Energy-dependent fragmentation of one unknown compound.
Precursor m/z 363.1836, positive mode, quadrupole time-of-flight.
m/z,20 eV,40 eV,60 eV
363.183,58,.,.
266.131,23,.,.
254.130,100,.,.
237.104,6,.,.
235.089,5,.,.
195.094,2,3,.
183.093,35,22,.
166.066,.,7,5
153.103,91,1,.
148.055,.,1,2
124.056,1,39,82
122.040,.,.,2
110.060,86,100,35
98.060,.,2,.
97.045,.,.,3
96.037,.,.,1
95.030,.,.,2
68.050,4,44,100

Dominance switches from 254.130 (C12H17FN3O2+) to 68.050 (C4H6N+) across the collision energy range.
1. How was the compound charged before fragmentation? [M+H]+
2. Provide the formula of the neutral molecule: C18H23FN4O3
3. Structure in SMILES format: Cc1noc(C)c1CN(C)CC(=O)N(CCC(N)=O)c1ccc(F)cc1
